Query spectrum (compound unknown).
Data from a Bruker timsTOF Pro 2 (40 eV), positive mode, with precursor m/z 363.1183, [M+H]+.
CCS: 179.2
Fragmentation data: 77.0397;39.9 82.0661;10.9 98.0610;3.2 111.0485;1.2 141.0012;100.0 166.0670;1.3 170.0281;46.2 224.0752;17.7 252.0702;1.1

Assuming [M+H]+, subtracting the adduct gives 363.1183 - 1.0073 = 362.1110 Da for the neutral.
formula_candidates=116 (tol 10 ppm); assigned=C18H19FN2O3S; error=+2.7 ppm; rdbe=10
Candidate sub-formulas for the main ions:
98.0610 C5H8NO+, loss of C13H12FNO2S
82.0661 C5H8N+, loss of C13H12FNO3S
Output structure O=C(Nc1ccccc1F)C1CCN(S(=O)(=O)c2ccccc2)CC1, formula C18H19FN2O3S.
